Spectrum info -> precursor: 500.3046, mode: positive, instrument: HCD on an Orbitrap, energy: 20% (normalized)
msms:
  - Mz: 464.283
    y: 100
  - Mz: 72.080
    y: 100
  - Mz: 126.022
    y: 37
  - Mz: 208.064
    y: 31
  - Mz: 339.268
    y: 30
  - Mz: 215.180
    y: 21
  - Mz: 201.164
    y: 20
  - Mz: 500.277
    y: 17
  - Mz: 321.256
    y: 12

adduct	[M+H]+
neutral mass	499.2968
precursor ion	C26H46NO6S+
fragments	464.283 C26H42NO4S+; 126.022 C2H8NO3S+; 72.080 C4H10N+
formula	C26H45NO6S
np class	Terpenoids / Steroids / Cholane steroids
groups	amide, alcohol, sulfonic acid, steroid-type tetracycle
smiles	CC(CCC(=O)NCCS(=O)(=O)O)C1CCC2C3C(O)CC4CC(O)CCC4(C)C3CCC12C
